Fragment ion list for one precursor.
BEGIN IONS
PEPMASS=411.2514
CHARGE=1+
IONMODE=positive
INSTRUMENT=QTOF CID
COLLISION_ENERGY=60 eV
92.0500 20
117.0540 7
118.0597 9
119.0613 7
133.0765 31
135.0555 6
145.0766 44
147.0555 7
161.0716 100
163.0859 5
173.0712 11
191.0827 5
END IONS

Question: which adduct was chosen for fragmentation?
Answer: [M+H]+
Question: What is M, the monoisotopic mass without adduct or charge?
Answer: 410.2430
Question: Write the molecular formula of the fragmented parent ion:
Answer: C22H31N6O2+
Question: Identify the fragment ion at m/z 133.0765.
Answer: C8H9N2+
Question: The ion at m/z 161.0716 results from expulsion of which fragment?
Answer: C13H22N4O
Question: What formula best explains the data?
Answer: C22H30N6O2
Question: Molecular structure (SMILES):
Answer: Cc1cc(N2CCN(C(=O)c3cccnc3N3CCOCC3)CC2)nc(C(C)C)n1
